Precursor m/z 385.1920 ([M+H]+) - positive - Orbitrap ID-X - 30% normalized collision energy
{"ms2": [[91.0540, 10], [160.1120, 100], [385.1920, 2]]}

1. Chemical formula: C25H24N2O2
2. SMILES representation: O=C(c1ccccc1)c1ccccc1NC(=O)C1CCCN1Cc1ccccc1
